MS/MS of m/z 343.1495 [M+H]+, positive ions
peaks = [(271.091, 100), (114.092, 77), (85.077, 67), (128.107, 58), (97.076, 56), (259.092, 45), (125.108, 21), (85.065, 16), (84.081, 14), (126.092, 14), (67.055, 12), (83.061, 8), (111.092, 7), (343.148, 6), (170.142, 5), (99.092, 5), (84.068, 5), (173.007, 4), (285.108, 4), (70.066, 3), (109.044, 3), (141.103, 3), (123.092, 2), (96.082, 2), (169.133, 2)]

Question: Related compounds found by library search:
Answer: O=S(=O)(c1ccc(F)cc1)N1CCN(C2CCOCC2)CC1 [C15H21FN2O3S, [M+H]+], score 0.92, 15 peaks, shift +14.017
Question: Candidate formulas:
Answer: C11H18F4N6O2 (-1.5 ppm), C14H17F3N6O (+1.8 ppm), C16H23FN2O3S (+2.6 ppm), C19H22N2O2S (+5.9 ppm), C13H25Cl2FN4O (+9.6 ppm); 62 CHNOPSFCl formulas within 10 ppm
Question: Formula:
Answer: C16H23FN2O3S
Question: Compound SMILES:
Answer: Cc1ccc(S(=O)(=O)N2CCN(C3CCOCC3)CC2)cc1F
Question: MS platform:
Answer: Bruker timsTOF Pro 2
Question: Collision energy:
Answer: 40 eV
Question: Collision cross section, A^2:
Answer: 179.1
